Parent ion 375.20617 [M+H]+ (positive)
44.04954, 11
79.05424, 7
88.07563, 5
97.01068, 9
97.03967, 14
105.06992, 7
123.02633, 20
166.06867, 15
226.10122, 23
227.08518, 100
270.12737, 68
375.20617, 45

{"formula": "C16H30N4O4S", "smiles": "NCCOCCOCCNC(=O)CCCCC1SCC2NC(=O)NC21", "instrument": "Orbitrap ID-X, MSn scans merged into one pseudo-MS2", "collision_energy": "merged NCE 20/40/45/60"}
